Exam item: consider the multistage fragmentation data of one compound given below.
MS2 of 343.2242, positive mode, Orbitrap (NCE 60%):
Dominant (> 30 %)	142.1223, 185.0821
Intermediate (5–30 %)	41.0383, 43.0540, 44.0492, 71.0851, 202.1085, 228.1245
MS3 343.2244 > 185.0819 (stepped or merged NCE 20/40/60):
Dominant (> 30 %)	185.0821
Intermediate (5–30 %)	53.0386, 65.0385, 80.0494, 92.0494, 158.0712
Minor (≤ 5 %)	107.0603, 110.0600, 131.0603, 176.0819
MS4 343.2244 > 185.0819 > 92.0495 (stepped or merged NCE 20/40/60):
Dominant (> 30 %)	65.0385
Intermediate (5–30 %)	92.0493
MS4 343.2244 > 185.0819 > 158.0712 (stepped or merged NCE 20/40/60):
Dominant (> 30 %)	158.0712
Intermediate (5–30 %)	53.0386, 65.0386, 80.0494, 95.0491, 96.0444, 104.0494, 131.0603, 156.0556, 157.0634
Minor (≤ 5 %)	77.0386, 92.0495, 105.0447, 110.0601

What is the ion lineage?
C18H27N6O+ -(C8H18N2O)-> C10H9N4+ -(C4H3N3)-> C6H6N+
C18H27N6O+ -(C8H18N2O)-> C10H9N4+ -(CHN)-> C9H8N3+
Adduct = [M+H]+
Formula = C18H26N6O
Smiles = CCC(CC)C(=O)NCCNc1ccc(Nc2cccc(C)n2)nn1
